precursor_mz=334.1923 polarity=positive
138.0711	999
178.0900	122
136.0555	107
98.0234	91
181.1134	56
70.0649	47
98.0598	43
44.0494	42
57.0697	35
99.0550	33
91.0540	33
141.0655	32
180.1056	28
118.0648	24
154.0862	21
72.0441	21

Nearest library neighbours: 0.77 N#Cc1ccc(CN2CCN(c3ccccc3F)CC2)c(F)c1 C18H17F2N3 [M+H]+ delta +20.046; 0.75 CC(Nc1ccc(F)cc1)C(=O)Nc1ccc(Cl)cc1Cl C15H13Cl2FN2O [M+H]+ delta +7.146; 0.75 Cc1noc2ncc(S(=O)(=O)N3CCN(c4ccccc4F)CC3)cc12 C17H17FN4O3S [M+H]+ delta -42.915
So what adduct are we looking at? [M+H]+
Calc. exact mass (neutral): 333.1853
Formulas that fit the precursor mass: C18H24FN3O2 (-0.7 ppm), C19H28NO2P (-2.2 ppm), C11H24FN9S (-2.8 ppm), C13H27F4N3S (-3.5 ppm); 15 CHNOPSFCl formulas within 5 ppm
Based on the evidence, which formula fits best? C18H24FN3O2
Peak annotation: 181.1134 C10H14FN2+; 178.0900 C10H11FN2+; 138.0711 C8H9FN+; 136.0555 C8H7FN+; 98.0598 C5H8NO+; 98.0234 C4H4NO2+; 70.0649 C4H8N+; 44.0494 C2H6N+
In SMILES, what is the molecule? CC(C)CN1C(=O)CC(N2CCN(c3ccc(F)cc3)CC2)C1=O
Instrument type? Orbitrap ID-X
CE: 60% (normalized)
